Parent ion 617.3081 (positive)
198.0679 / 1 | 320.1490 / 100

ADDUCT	[2M+Na]+
FORMULA	C16H19N5O
SMILES	CN(C)C1CN(C(=O)Nc2cnc(-c3ccccc3)nc2)C1
NAME	3-(dimethylamino)-N-(2-phenylpyrimidin-5-yl)azetidine-1-carboxamide
INSTRUMENT	Bruker timsTOF Pro 2
COLLISION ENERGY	stepped 20/40/60 eV
CCS	244.0
